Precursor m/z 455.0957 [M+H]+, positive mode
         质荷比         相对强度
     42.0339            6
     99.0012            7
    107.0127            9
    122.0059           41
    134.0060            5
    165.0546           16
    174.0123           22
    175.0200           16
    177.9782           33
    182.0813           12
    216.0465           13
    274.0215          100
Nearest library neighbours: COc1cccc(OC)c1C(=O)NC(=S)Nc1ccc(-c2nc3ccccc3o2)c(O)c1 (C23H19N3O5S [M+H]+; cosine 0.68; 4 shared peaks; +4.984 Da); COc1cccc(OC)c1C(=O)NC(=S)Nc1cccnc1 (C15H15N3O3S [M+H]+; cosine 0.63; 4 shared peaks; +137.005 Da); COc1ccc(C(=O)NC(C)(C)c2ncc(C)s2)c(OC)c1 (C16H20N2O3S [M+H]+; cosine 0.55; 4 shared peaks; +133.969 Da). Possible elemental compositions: C21H24Cl2N2O3S (-0.1 ppm), C20H18N6O3S2 (+0.5 ppm), C15H25Cl2N6O2PS (+2.2 ppm), C23H18O10 (-3.5 ppm), C19H23ClN4O3S2 (-3.5 ppm); 190 CHNOPSFCl formulas within 5 ppm. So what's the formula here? C20H18N6O3S2. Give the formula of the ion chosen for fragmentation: C20H19N6O3S2+. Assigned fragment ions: 274.0215 C11H8N5S2+, 182.0813 C9H12NO3+, 165.0546 C9H9O3+, 134.0060 C7H4NS+. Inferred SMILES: COc1cccc(OC)c1C(=O)NC(=S)Nc1cccc(-c2nn3c(C)nnc3s2)c1. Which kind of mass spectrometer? Orbitrap ID-X, MSn scans merged into one pseudo-MS2. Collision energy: merged NCE 20/30/40/60.
